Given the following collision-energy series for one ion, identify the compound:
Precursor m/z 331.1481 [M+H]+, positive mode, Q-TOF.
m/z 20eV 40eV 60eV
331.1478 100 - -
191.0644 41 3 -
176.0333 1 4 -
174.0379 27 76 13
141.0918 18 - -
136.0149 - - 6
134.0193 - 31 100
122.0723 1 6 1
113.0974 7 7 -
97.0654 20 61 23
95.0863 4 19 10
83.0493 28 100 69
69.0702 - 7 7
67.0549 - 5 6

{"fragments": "191.0644 C10H11N2S+; 174.0379 C10H8NS+; 141.0918 C8H13O2+; 97.0654 C6H9O+; 95.0863 C7H11+; 83.0493 C5H7O+", "formula": "C18H22N2O2S", "smiles": "C1CC(C(C)C(=O)NCc2nc(-c3ccccc3)cs2)CCO1"}
